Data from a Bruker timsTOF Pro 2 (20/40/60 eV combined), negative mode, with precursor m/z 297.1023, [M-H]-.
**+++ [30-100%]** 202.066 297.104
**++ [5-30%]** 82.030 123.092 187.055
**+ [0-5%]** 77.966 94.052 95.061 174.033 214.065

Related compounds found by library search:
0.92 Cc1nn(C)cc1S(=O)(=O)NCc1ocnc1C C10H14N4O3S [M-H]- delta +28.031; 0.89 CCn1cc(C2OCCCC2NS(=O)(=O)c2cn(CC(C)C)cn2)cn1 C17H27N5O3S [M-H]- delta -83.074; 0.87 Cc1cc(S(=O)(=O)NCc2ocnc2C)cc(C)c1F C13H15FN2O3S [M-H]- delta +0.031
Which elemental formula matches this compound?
C12H18N4O3S
Fragmentation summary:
202.066 C7H12N3O2S-, 187.055 C7H11N2O2S-, 123.092 C7H11N2-
Any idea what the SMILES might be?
N(Cc1ocnc1C)S(=O)(=O)c1c(C)nn(CC)c1C
